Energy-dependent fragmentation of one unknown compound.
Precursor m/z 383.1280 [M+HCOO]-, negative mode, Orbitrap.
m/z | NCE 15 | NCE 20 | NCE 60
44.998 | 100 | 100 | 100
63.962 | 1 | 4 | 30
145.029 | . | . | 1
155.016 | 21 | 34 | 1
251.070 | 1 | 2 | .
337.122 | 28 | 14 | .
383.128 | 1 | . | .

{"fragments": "337.122 C16H21N2O4S-; 63.962 O2S-", "formula": "C16H22N2O4S", "smiles": "O=C(C)NCC(=O)N1CCC(S(=O)(=O)Cc2ccccc2)CC1"}
